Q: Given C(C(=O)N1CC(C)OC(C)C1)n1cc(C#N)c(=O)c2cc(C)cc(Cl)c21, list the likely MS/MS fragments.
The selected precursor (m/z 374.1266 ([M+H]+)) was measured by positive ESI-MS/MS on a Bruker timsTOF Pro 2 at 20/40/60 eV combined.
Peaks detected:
**strong, >30%** 374.1277 156.1025 128.1075
**medium, 5-30%** 114.0919 110.0971 96.0814 70.0659
**weak, <5%** 84.0818
